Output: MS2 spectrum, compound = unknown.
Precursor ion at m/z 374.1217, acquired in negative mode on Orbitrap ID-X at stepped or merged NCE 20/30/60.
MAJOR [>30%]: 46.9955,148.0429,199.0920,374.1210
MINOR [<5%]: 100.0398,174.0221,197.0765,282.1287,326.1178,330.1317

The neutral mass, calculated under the [M-H]- assumption, is 374.1217 + 1.0073 = 375.1290 Da.
Mass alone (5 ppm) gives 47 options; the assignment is C20H22FNO3S, error -3.9 ppm, RDBE 10.
The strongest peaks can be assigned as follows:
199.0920 C14H12F-, loss of C6H9NO3S
148.0429 C5H10NO2S-, loss of C15H11FO
46.9955 CH3S-, loss of C19H18FNO3
Bond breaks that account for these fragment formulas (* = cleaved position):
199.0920 *C(C)c1ccc(-c2ccccc2)c(F)c1
148.0429 *NC(CCSC)C(=O)O
The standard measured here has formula C20H22FNO3S and structure CSCCC(NC(=O)C(C)c1ccc(-c2ccccc2)c(F)c1)C(=O)O.
